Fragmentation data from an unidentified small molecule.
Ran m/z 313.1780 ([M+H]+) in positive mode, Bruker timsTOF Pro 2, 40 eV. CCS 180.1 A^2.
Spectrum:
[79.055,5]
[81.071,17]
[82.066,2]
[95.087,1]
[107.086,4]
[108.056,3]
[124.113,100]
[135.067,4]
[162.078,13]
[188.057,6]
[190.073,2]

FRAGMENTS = 162.078 C7H8N5+; 124.113 C8H14N+; 81.071 C6H9+
FORMULA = C16H20N6O
SMILES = O=C(Nc1cnn(-c2ncccn2)c1)C1CC2CCCCC2N1
